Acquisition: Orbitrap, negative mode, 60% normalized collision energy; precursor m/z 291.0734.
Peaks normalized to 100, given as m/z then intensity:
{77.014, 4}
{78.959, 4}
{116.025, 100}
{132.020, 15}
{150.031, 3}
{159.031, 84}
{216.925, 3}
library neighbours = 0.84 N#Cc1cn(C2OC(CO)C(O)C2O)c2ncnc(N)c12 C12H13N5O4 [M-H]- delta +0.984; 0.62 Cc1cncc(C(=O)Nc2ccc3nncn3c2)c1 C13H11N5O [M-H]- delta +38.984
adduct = [M-H]-
formula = C12H12N4O5
precursor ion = C12H11N4O5-
fragments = 159.031 C7H3N4O-, 132.020 C6H2N3O-, 116.025 C6H2N3-
class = Pyrrolopyrimidine nucleosides and nucleotides
groups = alcohol, nitrile, pyrimidine
smiles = N#Cc1cn(C2OC(CO)C(O)C2O)c2nc[nH]c(=O)c12
name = Jaspamycin
